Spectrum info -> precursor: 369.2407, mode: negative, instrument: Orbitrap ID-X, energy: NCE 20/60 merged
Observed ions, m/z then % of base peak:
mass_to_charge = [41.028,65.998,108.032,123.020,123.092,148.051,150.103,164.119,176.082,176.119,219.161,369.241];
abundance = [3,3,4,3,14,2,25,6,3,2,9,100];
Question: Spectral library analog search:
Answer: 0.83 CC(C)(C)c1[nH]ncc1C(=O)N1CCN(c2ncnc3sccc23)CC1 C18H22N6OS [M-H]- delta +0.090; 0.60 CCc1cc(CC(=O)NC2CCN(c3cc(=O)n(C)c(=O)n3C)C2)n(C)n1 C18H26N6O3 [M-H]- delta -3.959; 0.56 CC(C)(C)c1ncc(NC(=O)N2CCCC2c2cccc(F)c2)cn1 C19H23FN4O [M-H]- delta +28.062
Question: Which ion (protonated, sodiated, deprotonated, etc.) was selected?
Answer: [M-H]-
Question: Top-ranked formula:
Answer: C20H30N6O
Question: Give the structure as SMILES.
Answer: Cc1cc(N2CCN(C(=O)c3cn[nH]c3C(C)(C)C)CC2)nc(C(C)C)n1
